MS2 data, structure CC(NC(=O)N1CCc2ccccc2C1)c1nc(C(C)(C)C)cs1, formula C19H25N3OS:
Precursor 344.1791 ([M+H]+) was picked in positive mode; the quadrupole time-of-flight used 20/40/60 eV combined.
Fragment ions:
Major (>30%): m/z 168.085 [C9H14NS+], 211.091 [C10H15N2OS+]
Moderate (5-30%): m/z 134.097 [C9H12N+], 142.066 [C10H8N+], 152.054 [C8H10NS+], 153.061 [C8H11NS+], 160.076 [C10H10NO+], 344.180 [C19H26N3OS+]
Minor (<5%): m/z 112.022 [C5H6NS+], 115.055 [C9H7+], 117.069 [C9H9+], 138.038 [C7H8NS+]
